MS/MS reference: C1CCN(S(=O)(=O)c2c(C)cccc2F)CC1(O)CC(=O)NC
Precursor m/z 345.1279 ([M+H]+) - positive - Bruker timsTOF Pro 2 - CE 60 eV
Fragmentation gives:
s (>30%)	109.0455 [C7H6F+]
m (5-30%)	83.0300	94.0658	96.0814 [C6H10N+]	137.0516	173.0079 [C7H6FO2S+]
w (<5%)	77.0391 [C6H5+]	79.0549	80.0502	81.0705 [C6H9+]	89.0394	110.0606 [C6H8NO+]
CCS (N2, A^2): 260.2
